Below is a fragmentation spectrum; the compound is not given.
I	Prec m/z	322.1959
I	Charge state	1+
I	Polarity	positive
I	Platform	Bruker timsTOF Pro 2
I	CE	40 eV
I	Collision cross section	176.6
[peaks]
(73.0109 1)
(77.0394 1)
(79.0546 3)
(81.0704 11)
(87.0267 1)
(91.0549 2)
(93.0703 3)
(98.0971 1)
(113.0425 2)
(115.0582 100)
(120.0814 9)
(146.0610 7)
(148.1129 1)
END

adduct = [M+H]+
formula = C17H27N3OS
name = 1-({4-[(dimethylamino)methyl]phenyl}methyl)-3-[(2-methylthiolan-2-yl)methyl]urea
smiles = CN(C)Cc1ccc(CNC(=O)NCC2(C)CCCS2)cc1
